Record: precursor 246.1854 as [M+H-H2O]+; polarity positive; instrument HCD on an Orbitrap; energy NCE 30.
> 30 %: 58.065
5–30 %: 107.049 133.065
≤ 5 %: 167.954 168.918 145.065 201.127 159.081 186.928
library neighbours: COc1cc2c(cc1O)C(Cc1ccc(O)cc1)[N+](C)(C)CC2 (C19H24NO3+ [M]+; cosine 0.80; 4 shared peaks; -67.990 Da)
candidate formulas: C16H25NO2 (+0.6 ppm), C9H25N7S (-2.0 ppm), C13H26FNO3 (-3.7 ppm), C11H26ClN5 (+3.9 ppm)
formula: C16H25NO2
fragments: 133.065 C9H9O+, 107.049 C7H7O+, 58.065 C3H8N+
class: Organooxygen compounds / Alcohols and polyols
groups: phenol; alcohol; tertiary amine; benzene ring
smiles: CN(C)CC(c1ccc(O)cc1)C1(O)CCCCC1
name: Desvenlafaxine
